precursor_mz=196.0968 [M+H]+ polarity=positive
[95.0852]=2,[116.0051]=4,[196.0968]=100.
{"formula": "C10H13NO3", "smiles": "O=C(O)c1coc(C2CCCCC2)n1", "instrument": "Orbitrap ID-X", "collision_energy": "NCE 20%"}
